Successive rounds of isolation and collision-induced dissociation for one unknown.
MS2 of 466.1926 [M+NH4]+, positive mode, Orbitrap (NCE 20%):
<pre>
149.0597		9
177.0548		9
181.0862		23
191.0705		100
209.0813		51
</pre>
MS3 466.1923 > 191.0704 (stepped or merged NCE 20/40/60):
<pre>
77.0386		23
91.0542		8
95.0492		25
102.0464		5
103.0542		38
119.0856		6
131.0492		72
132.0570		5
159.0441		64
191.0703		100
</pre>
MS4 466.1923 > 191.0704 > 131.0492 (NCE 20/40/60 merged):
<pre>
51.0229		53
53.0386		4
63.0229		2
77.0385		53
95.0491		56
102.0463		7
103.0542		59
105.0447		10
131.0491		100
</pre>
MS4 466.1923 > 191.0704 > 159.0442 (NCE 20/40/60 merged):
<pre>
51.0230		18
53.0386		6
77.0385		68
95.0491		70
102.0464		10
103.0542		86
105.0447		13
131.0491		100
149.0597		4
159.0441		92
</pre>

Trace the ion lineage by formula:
C19H32NO12+ -(C8H21NO9)-> C11H11O3+ -(C2H4O2)-> C9H7O+
C19H32NO12+ -(C8H21NO9)-> C11H11O3+ -(CH4O)-> C10H7O2+
1. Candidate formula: C19H28O12
2. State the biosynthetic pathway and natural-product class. Terpenoids; Monoterpenoids; Iridoids monoterpenoids
3. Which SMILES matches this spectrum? COC(=O)C1=COC(OC2OC(CO)C(O)C(O)C2O)C2C1C(O)CC2(C)OC(C)=O
4. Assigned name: 8-O-Acetyl shanzhiside methyl ester
5. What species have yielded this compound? Barleria lupulina, Barleria prionitis, Phlomoides rotata and others
